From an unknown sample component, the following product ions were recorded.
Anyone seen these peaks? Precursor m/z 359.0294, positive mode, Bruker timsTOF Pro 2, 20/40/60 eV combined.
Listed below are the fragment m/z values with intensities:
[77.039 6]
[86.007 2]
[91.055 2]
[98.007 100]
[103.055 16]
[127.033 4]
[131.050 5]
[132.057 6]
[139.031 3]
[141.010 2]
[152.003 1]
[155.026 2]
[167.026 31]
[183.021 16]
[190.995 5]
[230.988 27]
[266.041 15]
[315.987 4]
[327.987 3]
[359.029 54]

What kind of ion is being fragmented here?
[M+H]+
Composition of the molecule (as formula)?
C14H15ClN2O3S2
Annotation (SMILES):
CC1Cc2cc(S(=O)(=O)N(C)Cc3nccs3)cc(Cl)c2O1
